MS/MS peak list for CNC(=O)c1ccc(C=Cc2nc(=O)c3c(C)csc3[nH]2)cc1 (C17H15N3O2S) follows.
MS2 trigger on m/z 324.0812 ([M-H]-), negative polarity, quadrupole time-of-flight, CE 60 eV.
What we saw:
110.0068=0.32
122.0065=0.22
128.0502=0.27
158.0610=0.12 = C10H8NO-
265.0441=0.72 = C15H9N2OS-
266.0519=1.00 = C15H10N2OS-
267.0595=0.24 = C15H11N2OS-
292.0551=0.35 = C16H10N3OS-
